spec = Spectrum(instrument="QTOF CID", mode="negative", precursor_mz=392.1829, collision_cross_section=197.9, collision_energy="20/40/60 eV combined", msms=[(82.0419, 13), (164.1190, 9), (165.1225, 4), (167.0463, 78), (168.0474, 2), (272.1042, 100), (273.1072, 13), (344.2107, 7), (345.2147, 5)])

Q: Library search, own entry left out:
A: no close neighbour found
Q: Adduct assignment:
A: [M+HCOO]-
Q: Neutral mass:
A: 347.1845
Q: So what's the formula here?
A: C18H25N3O4
Q: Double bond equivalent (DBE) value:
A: 8
Q: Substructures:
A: amide, lactam, carbamate, benzene ring
Q: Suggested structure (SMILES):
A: CC(C)(C)OC(=O)NCCNC(=O)C1CC(=O)N(c2ccccc2)C1
